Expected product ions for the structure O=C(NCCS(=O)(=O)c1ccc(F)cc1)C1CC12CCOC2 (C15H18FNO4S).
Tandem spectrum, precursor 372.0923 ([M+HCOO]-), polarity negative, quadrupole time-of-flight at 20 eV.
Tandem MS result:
{"mz": [140.0709, 158.9920, 173.0061, 326.0877], "I": [5, 100, 5, 70]}
